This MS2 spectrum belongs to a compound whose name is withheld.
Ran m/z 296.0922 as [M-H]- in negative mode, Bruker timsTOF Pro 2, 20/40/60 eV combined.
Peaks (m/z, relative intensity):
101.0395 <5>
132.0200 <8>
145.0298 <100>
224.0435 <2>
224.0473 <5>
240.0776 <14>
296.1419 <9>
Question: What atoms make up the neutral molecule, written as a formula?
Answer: C17H15NO4
Question: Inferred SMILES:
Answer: C(=O)(NC(C)c1ccc(C)o1)c1cc(=O)c2ccccc2o1
